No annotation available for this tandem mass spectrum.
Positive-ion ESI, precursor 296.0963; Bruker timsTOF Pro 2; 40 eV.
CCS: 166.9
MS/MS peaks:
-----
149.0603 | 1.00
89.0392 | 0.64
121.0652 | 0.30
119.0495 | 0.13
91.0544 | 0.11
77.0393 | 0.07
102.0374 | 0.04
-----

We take [M+H]+, so the intact neutral weighs 296.0963 - 1.0073 = 295.0890 Da.
Taking C14H17NO4S from the 36 candidates at 10 ppm (+4.0 ppm error, RDBE 7).
Assigned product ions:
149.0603 C9H9O2+, loss of C5H9NO2S
121.0652 C8H9O+, loss of C6H9NO3S
119.0495 C8H7O+, loss of C6H11NO3S
102.0374 C4H8NS+, loss of C10H10O4
91.0544 C7H7+, loss of C7H11NO4S; benzyl/tropylium
89.0392 C7H5+, loss of C7H13NO4S
77.0393 C6H5+, loss of C8H13NO4S; phenyl
Fragment-to-structure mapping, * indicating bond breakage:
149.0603 *C(=O)c1cccc(COC)c1
121.0652 *c1cccc(COC)c1
119.0495 *c1cccc(COC)c1
102.0374 *NC1(*)CCSC1
Everything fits COCc1cccc(C(=O)NC2(C(=O)O)CCSC2)c1, a C14H17NO4S molecule.
